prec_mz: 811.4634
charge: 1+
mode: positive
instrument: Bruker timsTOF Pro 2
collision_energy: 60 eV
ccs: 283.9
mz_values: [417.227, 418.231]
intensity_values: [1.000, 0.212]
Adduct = [2M+Na]+
Formula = C23H30N4O2
Precursor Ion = C46H60N8NaO4+
Fragments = 417.227 C23H30N4NaO2+
